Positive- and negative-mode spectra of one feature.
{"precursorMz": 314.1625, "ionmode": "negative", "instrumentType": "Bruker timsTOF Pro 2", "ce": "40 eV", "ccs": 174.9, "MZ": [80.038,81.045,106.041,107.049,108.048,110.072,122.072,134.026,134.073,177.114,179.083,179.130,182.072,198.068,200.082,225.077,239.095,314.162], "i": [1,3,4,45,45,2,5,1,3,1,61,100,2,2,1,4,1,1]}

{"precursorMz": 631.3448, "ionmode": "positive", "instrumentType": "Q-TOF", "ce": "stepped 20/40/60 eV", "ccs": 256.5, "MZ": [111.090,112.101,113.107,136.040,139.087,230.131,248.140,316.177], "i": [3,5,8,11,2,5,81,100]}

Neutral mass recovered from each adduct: 315.1698 from 314.1625 as [M-H]-; 315.1688 from 631.3448 as [2M+H]+.
formula	C16H21N5O2
fragments	from the [2M+H]+ precursor, 316.177 C16H22N5O2+, 248.140 C13H18N3O2+, 136.040 C7H6NO2+, 113.107 C6H13N2+, 112.101 C6H12N2+
smiles	O=c1[nH]c(C)ccc1C(=O)N1CCN(CC)C(c2ncc[nH]2)C1
name	3-[4-ethyl-3-(1H-imidazol-2-yl)piperazine-1-carbonyl]-6-methyl-1,2-dihydropyridin-2-one
